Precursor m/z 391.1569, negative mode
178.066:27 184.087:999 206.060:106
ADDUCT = [M-H]-
FORMULA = C25H20N4O
FRAGMENTS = 206.060 C14H8NO-, 184.087 C11H10N3-
CLASS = Benzenoids / Fluorenes
SMILES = Cc1ncc(NC(=O)NC2c3ccccc3-c3ccccc32)c(-c2ccccc2)n1
NAME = TrkA-IN-1
INSTRUMENT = Orbitrap ID-X
COLLISION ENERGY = NCE 30%
